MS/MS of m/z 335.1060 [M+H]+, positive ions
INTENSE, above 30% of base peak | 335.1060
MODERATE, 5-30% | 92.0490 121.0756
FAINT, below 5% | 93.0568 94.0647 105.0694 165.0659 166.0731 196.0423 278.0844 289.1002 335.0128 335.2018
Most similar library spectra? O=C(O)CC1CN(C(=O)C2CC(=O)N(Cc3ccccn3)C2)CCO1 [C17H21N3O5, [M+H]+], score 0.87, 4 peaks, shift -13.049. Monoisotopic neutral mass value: 334.0987. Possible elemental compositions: C16H18N2O4S (0.0 ppm), C15H20ClFO5 (+1.2 ppm), C9H24ClN4O3PS (-2.4 ppm), C10H21Cl2FN4O3 (+3.7 ppm), C18H20Cl2N2 (-4.9 ppm); 47 CHNOPSFCl formulas within 5 ppm. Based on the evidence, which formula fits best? C16H18N2O4S. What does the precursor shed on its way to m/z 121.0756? C9H10O4S. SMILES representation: CCc1ccccc1S(=O)(=O)N(CC(=O)O)Cc1cccnc1. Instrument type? Orbitrap ID-X. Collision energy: NCE 20%.
